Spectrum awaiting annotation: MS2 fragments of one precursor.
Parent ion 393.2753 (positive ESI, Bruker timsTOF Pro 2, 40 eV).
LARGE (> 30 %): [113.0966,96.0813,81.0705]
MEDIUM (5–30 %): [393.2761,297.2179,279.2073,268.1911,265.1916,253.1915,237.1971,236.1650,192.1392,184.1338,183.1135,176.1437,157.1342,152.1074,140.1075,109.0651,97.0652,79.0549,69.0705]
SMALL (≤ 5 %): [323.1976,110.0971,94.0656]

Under [M+H]+, neutral M equals 393.2753 - 1.0073 = 392.2680 Da.
formula_candidates=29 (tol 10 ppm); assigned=C22H36N2O4; error=+1.3 ppm; rdbe=6
Observed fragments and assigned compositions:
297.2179 C16H29N2O3+, loss of C6H8O
183.1135 C9H15N2O2+, loss of C13H22O2
113.0966 C7H13O+, loss of C15H24N2O3
96.0813 C6H10N+, loss of C16H27NO4
81.0705 C6H9+, loss of C16H28N2O4
Putative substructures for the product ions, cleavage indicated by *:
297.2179 *N1CCC2(CC1)CN(C(=O)C(OC)C1CCCC1)CCO2
113.0966 *C(OC)C1CCCC1
81.0705 *C(*)C1CCCC1
Correct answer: COC(C(=O)N1CCOC2(CCN(C(=O)C(C)C3CC3)CC2)C1)C1CCCC1 with formula C22H36N2O4
Without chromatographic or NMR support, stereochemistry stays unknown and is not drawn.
